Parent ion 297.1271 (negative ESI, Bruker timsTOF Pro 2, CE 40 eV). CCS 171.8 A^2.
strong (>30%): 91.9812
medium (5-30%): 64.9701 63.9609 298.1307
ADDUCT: [M-H]-
FORMULA: C14H22N2O3S
SMILES: C1COCCN1C(C)CNS(=O)(=O)Cc1ccccc1
